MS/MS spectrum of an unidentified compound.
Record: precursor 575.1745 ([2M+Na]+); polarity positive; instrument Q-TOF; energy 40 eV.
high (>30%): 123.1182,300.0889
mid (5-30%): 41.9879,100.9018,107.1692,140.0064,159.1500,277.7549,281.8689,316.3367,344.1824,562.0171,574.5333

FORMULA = C14H16N2O2S
SMILES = CCOC(CNC(=O)c1cscn1)c1ccccc1
